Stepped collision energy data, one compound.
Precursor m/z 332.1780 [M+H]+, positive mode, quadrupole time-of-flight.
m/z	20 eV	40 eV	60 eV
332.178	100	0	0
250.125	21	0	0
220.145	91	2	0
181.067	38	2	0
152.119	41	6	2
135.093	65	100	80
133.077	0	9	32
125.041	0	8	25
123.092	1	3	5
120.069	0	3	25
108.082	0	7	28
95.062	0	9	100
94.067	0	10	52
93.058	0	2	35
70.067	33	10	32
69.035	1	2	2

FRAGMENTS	250.125 C14H17FNO2+; 181.067 C10H10FO2+; 125.041 C7H6FO+; 70.067 C4H8N+
FORMULA	C18H22FN3O2
SMILES	Cn1cc(C2CCCN2C(=O)CCCOc2ccc(F)cc2)cn1
